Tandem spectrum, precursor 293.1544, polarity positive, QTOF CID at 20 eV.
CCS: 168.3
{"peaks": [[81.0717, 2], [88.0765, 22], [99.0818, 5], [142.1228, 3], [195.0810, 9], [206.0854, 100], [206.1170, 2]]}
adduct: [M+H]+
neutral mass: 292.1457
formula: C12H24N2O4S
rdbe: 2
groups: amide; sulfonamide; morpholine
smiles: CC(C)CCC(=O)NCCS(=O)(=O)N1CCOCC1
